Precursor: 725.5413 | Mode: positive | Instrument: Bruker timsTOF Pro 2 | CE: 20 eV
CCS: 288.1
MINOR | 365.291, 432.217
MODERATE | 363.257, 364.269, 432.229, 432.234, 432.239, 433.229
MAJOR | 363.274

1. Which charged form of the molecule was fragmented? [2M+H]+
2. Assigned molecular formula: C20H34N4O2
